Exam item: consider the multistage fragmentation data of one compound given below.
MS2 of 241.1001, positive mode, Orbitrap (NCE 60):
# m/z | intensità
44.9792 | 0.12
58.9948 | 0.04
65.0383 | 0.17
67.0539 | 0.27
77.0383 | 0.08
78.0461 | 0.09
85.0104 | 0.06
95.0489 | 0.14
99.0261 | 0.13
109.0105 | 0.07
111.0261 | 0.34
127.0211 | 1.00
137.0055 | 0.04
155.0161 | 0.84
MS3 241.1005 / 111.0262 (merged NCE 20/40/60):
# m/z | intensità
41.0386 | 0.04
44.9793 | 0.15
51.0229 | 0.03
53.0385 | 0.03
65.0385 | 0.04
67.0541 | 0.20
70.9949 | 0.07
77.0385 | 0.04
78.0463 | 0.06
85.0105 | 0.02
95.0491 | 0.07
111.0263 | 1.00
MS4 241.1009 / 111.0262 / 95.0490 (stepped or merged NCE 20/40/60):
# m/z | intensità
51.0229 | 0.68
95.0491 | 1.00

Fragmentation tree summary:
C11H17N2O2S+, minus C5H10N2O2 gives C6H7S+
Question: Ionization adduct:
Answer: [M+H]+
Question: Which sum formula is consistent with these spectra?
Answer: C11H16N2O2S
Question: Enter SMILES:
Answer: Cc1cc(C(=O)O)sc1CN1CCNCC1
